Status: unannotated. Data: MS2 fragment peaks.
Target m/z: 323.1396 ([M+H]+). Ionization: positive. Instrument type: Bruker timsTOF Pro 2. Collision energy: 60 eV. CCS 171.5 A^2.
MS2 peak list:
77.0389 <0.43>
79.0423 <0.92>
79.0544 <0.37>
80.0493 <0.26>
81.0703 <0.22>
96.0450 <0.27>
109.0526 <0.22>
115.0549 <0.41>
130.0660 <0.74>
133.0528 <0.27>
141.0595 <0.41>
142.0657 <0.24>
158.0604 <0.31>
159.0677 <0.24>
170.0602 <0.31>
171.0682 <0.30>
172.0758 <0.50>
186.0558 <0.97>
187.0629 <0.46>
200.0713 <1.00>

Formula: C19H18N2O3
Smiles: c1cncc(Oc2cccc(OCc3noc4c3CCCC4)c2)c1
